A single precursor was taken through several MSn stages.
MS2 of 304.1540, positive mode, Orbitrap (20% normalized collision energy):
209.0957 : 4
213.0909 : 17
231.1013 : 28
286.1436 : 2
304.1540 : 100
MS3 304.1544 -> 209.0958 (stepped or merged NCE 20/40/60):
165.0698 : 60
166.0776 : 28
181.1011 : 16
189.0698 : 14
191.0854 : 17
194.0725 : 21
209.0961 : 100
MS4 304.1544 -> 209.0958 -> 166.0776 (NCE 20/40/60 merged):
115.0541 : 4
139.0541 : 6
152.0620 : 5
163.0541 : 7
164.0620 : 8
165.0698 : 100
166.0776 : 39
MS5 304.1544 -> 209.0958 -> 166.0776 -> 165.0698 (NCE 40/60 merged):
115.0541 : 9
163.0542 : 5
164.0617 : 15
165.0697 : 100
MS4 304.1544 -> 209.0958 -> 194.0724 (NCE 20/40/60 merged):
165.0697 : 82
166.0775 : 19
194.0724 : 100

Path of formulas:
C17H22NO4+ -(C2H9NO3)-> C15H13O+ -(C2H3O)-> C13H10+ -(H)-> C13H9+
C17H22NO4+ -(C2H9NO3)-> C15H13O+ -(CH3)-> C14H10O+
{"adduct": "[M+H]+", "formula": "C17H21NO4", "class": "Alkaloids and derivatives / Amaryllidaceae alkaloids", "name": "Galanthamine N-Oxide", "smiles": "COc1ccc2c3c1OC1CC(O)C=CC31CC[N+](C)([O-])C2"}
